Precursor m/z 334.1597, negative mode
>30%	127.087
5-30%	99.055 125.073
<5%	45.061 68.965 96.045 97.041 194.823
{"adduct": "[M-H]-", "formula": "C17H25N3O2S", "fragments": "127.087 C6H11N2O-, 125.073 C6H9N2O-, 99.055 C4H7N2O-, 97.041 C4H5N2O-, 96.045 C5H6NO-", "smiles": "CNC(=O)C1CCCN1C(=O)NCc1cc2c(s1)CCCCC2", "instrument": "Bruker timsTOF Pro 2", "collision_energy": "60 eV", "ccs": "189.1"}
